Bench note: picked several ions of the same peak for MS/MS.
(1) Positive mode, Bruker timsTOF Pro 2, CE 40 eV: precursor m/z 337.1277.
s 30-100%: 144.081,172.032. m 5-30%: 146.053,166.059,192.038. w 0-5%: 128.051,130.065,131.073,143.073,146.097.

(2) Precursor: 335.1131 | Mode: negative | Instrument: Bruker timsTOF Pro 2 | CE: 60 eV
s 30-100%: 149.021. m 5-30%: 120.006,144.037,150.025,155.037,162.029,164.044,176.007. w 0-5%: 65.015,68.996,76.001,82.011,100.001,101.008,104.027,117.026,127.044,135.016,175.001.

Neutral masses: 336.1204 from 337.1277 as [M+H]+; 336.1204 from 335.1131 as [M-H]-.
Formula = C16H15F3N4O
Fragments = from the [M+H]+ precursor, 192.038 C6H5F3N3O+; 172.032 C6H4F2N3O+; 166.059 C5H7F3N3+; 146.053 C5H6F2N3+; 144.081 C10H10N+
Smiles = Cn1nc(C(F)(F)F)cc1NC(=O)Cc1cn(C)c2ccccc12
Name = 2-(1-methyl-1H-indol-3-yl)-N-[1-methyl-3-(trifluoromethyl)-1H-pyrazol-5-yl]acetamide
